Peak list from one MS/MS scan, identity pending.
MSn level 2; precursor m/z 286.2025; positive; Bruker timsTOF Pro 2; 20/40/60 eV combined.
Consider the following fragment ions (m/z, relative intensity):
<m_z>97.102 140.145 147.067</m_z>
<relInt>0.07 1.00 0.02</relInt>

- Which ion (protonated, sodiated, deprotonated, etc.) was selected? [M+H]+
- What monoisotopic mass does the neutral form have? 285.1953
- What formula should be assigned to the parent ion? C16H24N5+
- Annotated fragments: 140.145 C9H18N+, 97.102 C7H13+
- What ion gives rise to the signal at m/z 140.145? C9H18N+
- Which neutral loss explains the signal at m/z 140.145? C7H6N4
- What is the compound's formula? C16H23N5
- Sum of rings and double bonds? 8
- Detected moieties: tertiary amine; benzene ring
- Annotated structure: CN(Cc1nnnn1-c1ccccc1)C1CCCCCC1
